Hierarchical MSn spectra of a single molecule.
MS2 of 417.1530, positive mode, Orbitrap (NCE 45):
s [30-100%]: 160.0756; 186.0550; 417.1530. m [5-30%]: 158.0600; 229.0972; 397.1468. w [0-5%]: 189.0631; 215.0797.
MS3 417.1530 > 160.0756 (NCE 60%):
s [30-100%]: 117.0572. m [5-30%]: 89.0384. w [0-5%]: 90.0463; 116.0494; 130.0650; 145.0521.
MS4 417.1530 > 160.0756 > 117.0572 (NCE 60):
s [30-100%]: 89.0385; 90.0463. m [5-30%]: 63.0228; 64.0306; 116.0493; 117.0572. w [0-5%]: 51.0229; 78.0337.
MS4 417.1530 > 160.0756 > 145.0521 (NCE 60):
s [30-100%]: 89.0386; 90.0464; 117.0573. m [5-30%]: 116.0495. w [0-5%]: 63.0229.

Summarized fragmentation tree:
C21H20F3N4O2+ -(C11H10F3N3O)-> C10H10NO+ -(C2H3O)-> C8H7N+
C21H20F3N4O2+ -(C11H10F3N3O)-> C10H10NO+ -(CH3)-> C9H7NO+
Question: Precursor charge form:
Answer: [M+H]+
Question: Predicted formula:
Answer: C21H19F3N4O2
Question: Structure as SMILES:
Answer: c1nc(N2CCN(C(=O)c3ccnc4ccc(OC)cc34)CC2)ccc1C(F)(F)F
